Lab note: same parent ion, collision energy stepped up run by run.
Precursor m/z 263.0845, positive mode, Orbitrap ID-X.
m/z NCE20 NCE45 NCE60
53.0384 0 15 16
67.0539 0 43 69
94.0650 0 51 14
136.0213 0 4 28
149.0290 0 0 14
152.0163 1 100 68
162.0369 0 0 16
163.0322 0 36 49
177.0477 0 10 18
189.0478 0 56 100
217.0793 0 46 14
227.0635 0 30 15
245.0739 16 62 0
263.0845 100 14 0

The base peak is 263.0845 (C13H15N2O2S+) when the collision energy is low and 189.0478 (C10H9N2S+) when it is high.
1. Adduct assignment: [M+H]+
2. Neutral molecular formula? C13H14N2O2S
3. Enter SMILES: O=C(O)C1CCCN(c2nc3ccccc3s2)C1
